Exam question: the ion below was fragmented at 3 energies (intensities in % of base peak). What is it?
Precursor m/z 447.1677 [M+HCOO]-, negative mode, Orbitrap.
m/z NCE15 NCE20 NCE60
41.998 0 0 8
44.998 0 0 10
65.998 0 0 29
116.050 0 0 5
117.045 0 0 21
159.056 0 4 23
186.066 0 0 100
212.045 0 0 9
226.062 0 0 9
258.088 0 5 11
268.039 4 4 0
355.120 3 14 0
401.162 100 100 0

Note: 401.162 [C23H21N4O3-] is the top peak at low CE, replaced by 186.066 [C10H8N3O-] once the energy is high.
{"formula": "C23H22N4O3", "smiles": "CCOC(=O)c1nn(-c2ccccc2)c(=O)cc1NCCc1c[nH]c2ccccc12"}
